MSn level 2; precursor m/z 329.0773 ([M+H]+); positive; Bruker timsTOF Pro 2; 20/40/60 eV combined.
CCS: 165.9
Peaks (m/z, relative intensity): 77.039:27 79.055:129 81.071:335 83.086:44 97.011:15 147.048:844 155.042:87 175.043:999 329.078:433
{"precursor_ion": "C14H15F2N2O3S+", "formula": "C14H14F2N2O3S", "rdbe": "8", "smiles": "O=S1(=O)CCCC(Cc2nc(-c3ccc(F)cc3F)no2)C1"}
